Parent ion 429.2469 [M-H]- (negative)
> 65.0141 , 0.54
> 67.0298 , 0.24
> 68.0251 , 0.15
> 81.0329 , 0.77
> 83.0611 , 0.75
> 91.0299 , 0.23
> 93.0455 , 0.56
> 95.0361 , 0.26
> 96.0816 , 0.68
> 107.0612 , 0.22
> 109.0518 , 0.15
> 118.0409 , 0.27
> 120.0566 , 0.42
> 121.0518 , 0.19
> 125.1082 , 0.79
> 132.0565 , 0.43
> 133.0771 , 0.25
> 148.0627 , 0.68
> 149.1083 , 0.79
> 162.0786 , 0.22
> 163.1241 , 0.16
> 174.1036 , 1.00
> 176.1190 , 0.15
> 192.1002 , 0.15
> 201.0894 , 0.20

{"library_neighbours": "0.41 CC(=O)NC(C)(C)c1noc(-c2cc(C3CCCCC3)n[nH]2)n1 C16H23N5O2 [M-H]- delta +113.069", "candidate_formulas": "C20H37F3O6 (-0.1 ppm), C18H34N6O6 (+0.5 ppm), C18H40ClFN4O2S (-0.6 ppm), C19H30N10O2 (-2.7 ppm), C21H33F3N4O2 (-3.2 ppm); 38 CHNOPSFCl formulas within 5 ppm", "formula": "C19H30N10O2", "fragments": "93.0455 C5H5N2-, 81.0329 C3H3N3-, 65.0141 C3HN2-", "smiles": "CC(C)(C)n1cc(CN(Cc2cn(CC(=O)O)nn2)Cc2cn(C(C)(C)C)nn2)nn1", "name": "BTTAA", "instrument": "Orbitrap ID-X", "collision_energy": "60% (normalized)"}
